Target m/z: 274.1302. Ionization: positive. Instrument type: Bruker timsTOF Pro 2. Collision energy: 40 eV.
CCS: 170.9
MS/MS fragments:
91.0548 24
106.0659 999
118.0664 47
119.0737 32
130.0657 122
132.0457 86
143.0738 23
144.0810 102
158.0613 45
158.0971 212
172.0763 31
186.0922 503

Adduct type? [M+H]+
Monoisotopic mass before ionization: 273.1226
Which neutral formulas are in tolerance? C13H15N5O2 (+1.3 ppm), C12H20ClN3O2 (-5.4 ppm), C12H19NO6 (+6.2 ppm), C8H21FN3O4P (-9.0 ppm); 18 CHNOPSFCl formulas within 10 ppm
Empirical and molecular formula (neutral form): C13H15N5O2
Looking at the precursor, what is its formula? C13H16N5O2+
Note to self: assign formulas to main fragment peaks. 186.0922 C12H12NO+; 158.0971 C11H12N+; 158.0613 C10H8NO+; 144.0810 C10H10N+; 132.0457 C8H6NO+; 130.0657 C9H8N+; 118.0664 C8H8N+; 106.0659 C7H8N+
Any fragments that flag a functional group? 91.0548 = benzyl/tropylium
What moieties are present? amide, alcohol, benzene ring
Structure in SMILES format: O=C(Nc1ccc(Cc2nnn[nH]2)cc1)C1(O)CCC1
